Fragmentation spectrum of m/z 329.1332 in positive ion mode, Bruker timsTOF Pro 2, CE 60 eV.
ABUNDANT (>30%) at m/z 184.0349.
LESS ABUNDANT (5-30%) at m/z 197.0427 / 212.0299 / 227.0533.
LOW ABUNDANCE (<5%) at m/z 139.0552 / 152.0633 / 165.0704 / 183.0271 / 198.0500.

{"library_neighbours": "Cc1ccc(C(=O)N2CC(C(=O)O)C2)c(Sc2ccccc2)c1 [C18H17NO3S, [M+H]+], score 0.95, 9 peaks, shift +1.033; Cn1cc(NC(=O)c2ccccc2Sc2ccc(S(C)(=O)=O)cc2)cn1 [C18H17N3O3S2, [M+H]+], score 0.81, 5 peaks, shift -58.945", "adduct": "[M+H]+", "formula": "C18H20N2O2S", "precursor_ion": "C18H21N2O2S+", "fragments": "227.0533 C14H11OS+; 212.0299 C13H8OS+; 198.0500 C13H10S+; 197.0427 C13H9S+; 184.0349 C12H8S+", "rdbe": "10", "smiles": "CC(=O)NCCNC(=O)c1ccc(C)cc1Sc1ccccc1"}
